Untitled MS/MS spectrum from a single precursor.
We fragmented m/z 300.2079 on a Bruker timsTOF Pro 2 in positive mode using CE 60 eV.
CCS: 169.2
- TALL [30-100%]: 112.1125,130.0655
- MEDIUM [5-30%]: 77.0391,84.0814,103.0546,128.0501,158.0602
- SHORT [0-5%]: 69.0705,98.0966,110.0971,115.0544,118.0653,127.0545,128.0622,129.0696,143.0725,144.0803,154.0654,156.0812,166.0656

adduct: [M+H]+
neutral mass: 299.1998
precursor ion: C18H26N3O+
fragments: 158.0602 C10H8NO+; 130.0655 C9H8N+; 128.0501 C9H6N+; 112.1125 C7H14N+; 84.0814 C5H10N+; 77.0391 C6H5+; 69.0705 C5H9+
diagnostic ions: 84.0814 = tetrahydropyridinium (piperidine type), 77.0391 = phenyl
formula: C18H25N3O
rdbe: 8
groups: tertiary amine, benzene ring, pyridine, piperidine
smiles: CN(CCN1CCCCC1)Cc1cc(=O)[nH]c2ccccc12
